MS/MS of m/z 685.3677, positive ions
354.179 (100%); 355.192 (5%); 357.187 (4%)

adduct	[2M+Na]+
formula	C18H25N3O3
fragments	354.179 C18H25N3NaO3+
instrument	Bruker timsTOF Pro 2
collision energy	60 eV
ccs	256.6
